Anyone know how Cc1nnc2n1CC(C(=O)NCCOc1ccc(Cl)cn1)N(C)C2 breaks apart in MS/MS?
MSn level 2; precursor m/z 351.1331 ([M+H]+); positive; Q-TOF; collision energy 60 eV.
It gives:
strong (>30%): 110.072 [C5H8N3+] 151.098 [C7H11N4+]
medium (5-30%): 82.066 [C5H8N+] 83.061 [C4H7N2+] 84.057 [C3H6N3+] 96.056 [C4H6N3+] 97.064 98.061 [C5H8NO+] 111.995 [C5H3ClN+] 130.006 [C5H5ClNO+] 134.072 [C7H8N3+] 156.022 [C7H7ClNO+]
CCS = 175.4
